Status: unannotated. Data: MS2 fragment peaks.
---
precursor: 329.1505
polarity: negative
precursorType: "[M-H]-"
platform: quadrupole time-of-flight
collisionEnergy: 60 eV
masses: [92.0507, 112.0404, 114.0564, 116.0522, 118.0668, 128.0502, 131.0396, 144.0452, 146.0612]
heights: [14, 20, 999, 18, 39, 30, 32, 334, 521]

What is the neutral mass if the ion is [M-H]-? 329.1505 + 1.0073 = 330.1578 Da.
The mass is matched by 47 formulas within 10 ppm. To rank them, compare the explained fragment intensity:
C18H22N2O4 -0.5 ppm, 100%
C12H23N6O3P +2.6 ppm, 100%
C14H18N8O2 +7.6 ppm, 100%
On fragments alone C18H22N2O4 and C14H18N8O2 are a draw. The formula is C18H22N2O4 (-0.5 ppm, RDBE 9).
Assign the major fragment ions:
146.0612 C9H8NO-, loss of C9H13NO3
144.0452 C9H6NO-, loss of C9H15NO3
131.0396 C8H5NO-, loss of C10H16NO3
128.0502 C9H6N-, loss of C9H15NO4
118.0668 C8H8N-, loss of C10H13NO4
114.0564 C5H8NO2-, loss of C13H13NO2
Substructures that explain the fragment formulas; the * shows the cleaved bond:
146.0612 *N1C(=O)CCc2ccccc21
144.0452 *N1C(=O)CCc2ccccc21
114.0564 *N1CCCC1C(=O)O
What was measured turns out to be O=C(O)C1CCCN1C(=O)CCCN1C(=O)CCc2ccccc21, i.e. C18H22N2O4.
